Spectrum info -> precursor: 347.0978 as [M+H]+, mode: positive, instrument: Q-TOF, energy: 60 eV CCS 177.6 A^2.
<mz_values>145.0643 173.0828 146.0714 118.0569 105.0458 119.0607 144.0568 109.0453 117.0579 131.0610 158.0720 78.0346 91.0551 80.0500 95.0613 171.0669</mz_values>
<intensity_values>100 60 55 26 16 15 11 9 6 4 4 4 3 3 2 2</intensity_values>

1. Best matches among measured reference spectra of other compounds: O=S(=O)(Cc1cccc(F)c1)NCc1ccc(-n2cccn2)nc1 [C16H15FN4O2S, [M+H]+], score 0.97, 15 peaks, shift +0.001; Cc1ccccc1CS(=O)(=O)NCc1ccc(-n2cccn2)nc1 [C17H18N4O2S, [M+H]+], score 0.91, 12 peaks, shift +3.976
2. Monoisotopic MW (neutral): 346.0900
3. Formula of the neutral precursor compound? C16H15FN4O2S
4. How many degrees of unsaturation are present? 11
5. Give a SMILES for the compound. O=S(=O)(Cc1ccccc1F)NCc1ccc(-n2cccn2)nc1
